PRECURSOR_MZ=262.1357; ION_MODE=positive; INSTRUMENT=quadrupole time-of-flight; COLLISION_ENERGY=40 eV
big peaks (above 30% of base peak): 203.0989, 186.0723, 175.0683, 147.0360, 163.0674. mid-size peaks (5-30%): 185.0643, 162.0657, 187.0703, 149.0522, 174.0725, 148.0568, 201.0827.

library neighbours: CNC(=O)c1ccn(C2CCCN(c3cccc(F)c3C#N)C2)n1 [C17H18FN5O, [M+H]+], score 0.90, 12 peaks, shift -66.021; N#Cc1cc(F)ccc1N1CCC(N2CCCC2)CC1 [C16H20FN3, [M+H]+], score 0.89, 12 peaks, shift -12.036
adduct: [M+H]+
formula: C14H16FN3O
fragments: 203.0989 C12H12FN2+, 186.0723 C12H9FN+, 185.0643 C12H8FN+, 175.0683 C10H8FN2+, 174.0725 C11H9FN+, 163.0674 C9H8FN2+, 149.0522 C8H6FN2+, 147.0360 C8H4FN2+
groups: amide; aniline nitrogen; nitrile; benzene ring; piperidine; aryl fluoride
smiles: CNC(=O)C1CCCN(c2cccc(F)c2C#N)C1
